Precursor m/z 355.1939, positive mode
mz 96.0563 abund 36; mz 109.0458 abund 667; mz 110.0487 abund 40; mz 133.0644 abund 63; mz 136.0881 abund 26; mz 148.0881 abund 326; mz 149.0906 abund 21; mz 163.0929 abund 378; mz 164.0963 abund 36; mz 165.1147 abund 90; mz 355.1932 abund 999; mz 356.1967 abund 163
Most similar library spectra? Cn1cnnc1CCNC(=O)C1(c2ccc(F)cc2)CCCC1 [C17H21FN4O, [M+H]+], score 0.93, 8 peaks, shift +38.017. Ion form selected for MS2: [M+H]+. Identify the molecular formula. C20H23FN4O. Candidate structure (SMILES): Nc1ccc(C2CCCN2C(=O)C2(c3ccccc3F)CCCC2)nn1. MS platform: Bruker timsTOF Pro 2. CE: stepped 20/40/60 eV. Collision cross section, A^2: 181.4.
